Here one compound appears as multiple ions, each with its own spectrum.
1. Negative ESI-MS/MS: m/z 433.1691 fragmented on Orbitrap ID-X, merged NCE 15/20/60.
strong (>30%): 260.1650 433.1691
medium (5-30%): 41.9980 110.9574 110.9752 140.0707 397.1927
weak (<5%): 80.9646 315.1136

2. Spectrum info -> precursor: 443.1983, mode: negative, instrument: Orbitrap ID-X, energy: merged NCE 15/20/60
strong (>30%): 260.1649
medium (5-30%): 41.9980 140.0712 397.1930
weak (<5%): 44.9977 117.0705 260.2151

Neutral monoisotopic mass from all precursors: 398.1997 from 433.1691 as [M+Cl]-, 398.2001 from 443.1983 as [M+HCOO]-.
1. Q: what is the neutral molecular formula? C23H27FN2O3
2. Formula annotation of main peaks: from the [M+Cl]- precursor, 397.1927 C23H26FN2O3-; 260.1650 C16H22NO2-; 41.9980 CNO-
3. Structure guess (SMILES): CCC(C(=O)NC1CCCC(OC(=O)Nc2ccc(F)cc2)C1)c1ccccc1
